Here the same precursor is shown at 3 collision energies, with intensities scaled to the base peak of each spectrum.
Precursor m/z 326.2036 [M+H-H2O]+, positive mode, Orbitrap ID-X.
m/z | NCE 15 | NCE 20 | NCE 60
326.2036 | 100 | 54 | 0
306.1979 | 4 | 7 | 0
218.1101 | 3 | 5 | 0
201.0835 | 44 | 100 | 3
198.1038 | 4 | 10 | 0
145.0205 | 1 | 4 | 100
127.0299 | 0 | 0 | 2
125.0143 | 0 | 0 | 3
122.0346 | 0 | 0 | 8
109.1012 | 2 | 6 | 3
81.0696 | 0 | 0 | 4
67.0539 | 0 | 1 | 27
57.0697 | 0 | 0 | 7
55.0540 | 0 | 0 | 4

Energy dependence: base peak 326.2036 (C17H26F2N3O+) at low CE -> 145.0205 (C5H3F2N2O+) at high CE.
FORMULA: C17H27F2N3O2
SMILES: CC(C)Cn1ncc(C(=O)NCC2(O)CCCCCC2)c1C(F)F
